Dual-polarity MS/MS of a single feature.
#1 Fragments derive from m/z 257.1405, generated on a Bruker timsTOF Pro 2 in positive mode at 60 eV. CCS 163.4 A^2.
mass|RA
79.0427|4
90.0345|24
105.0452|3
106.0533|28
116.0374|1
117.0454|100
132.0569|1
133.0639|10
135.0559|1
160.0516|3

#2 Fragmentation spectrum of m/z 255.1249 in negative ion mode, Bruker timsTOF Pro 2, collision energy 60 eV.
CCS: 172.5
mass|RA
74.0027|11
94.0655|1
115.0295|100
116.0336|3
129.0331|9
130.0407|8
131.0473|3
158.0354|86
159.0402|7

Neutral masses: 256.1332 from 257.1405 as [M+H]+; 256.1322 from 255.1249 as [M-H]-.
{"formula": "C14H16N4O", "fragments": "from the [M-H]- precursor, 158.0354 C8H4N3O-; 130.0407 C7H4N3-; 115.0295 C7H3N2-; 74.0027 C5N-", "smiles": "CCC(C#N)(CC)C(=O)Nc1cc2cc[nH]c2cn1", "name": "2-cyano-2-ethyl-N-{1H-pyrrolo[2,3-c]pyridin-5-yl}butanamide"}
